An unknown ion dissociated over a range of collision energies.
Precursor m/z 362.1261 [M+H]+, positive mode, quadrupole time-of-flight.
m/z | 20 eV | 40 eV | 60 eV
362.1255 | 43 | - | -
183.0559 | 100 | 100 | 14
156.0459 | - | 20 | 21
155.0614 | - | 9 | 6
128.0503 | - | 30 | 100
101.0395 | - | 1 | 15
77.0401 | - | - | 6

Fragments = 183.0559 C11H7N2O+, 101.0395 C8H5+
Formula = C19H15N5O3
Smiles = O=C(OCCn1nc2ccccn2c1=O)c1ccccc1-c1cncnc1
